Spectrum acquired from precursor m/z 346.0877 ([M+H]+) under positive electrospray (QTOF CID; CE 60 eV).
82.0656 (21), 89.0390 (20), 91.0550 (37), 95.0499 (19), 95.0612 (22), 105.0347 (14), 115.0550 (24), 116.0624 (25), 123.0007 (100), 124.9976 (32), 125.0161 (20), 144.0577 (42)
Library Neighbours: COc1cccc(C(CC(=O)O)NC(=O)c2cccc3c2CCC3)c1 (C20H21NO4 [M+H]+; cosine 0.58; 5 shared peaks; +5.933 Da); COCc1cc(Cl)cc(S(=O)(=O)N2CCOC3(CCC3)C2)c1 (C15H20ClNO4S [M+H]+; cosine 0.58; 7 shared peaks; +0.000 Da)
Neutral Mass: 345.0802
Formula: C15H20ClNO4S
Diagnostic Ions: 125.0161 = chlorobenzyl, 91.0550 = benzyl/tropylium
Smiles: COCc1cc(Cl)cc(S(=O)(=O)N2CCC3(CCOC3)C2)c1
